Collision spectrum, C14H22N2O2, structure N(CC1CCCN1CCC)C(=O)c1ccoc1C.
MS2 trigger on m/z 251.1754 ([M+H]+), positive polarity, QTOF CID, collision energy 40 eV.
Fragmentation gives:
• 72.0822 : 2
• 84.0820 : 17
• 98.0972 : 5
• 109.0291 : 100
• 112.1131 : 6
• 126.1285 : 36
CCS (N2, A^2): 158.4
